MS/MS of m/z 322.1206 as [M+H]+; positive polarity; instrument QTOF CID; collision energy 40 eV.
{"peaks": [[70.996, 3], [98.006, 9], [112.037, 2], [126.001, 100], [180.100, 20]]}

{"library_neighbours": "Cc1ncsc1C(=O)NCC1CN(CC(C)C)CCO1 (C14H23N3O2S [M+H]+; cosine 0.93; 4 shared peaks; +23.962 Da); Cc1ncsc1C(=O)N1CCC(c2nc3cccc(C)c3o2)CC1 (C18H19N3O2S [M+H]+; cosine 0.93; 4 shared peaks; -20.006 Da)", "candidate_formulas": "C10H20ClN7OS (-1.7 ppm), C7H18ClF2N7O3 (+1.7 ppm), C13H18F3N3OS (+3.3 ppm), C13H21F2N3S2 (-3.7 ppm), C11H20F4NO3P (+5.1 ppm); 52 CHNOPSFCl formulas within 10 ppm", "formula": "C13H18F3N3OS", "smiles": "N1(CC(F)(F)F)CCC(CNC(=O)c2scnc2C)CC1"}
